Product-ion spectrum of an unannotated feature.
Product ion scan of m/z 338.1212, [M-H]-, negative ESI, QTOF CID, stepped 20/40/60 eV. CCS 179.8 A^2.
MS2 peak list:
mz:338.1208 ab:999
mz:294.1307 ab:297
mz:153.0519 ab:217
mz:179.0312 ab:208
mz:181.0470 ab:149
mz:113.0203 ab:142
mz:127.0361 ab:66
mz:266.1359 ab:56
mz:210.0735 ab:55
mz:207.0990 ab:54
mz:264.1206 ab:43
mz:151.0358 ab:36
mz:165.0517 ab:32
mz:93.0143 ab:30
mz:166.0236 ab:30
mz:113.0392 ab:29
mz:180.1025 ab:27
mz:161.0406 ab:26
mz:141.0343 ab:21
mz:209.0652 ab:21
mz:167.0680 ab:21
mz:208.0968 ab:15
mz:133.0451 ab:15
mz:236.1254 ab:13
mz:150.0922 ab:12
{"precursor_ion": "C17H18F2NO4-", "fragments": "294.1307 C16H18F2NO2-; 179.0312 C10H5F2O-; 153.0519 C9H7F2-", "neutral_losses": "CO2 (carbon dioxide) to 294.1307", "formula": "C17H19F2NO4", "groups": "carboxylic acid; amide; benzene ring; aryl fluoride", "smiles": "O=C(O)CN(C(=O)C1CC1c1ccc(F)c(F)c1)C1CCOCC1"}
